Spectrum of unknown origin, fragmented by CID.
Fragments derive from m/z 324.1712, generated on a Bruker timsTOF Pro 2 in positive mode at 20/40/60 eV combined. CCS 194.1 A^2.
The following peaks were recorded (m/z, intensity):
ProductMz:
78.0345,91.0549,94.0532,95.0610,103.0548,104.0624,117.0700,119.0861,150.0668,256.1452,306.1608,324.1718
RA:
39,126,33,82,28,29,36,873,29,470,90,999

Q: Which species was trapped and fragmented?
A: [M+H]+
Q: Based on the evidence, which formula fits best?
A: C19H21N3O2
Q: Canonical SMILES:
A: C(NC(=O)c1ccnc(NC(=O)C2CC2)c1)c1cc(C)cc(C)c1
